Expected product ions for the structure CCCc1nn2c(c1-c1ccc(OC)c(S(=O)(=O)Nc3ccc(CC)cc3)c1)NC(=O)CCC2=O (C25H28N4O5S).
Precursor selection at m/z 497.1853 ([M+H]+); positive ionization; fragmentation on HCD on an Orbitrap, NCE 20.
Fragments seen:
strong (>30%): 121.088
medium (5-30%): 120.080 202.053 312.135 314.149 433.223 497.185
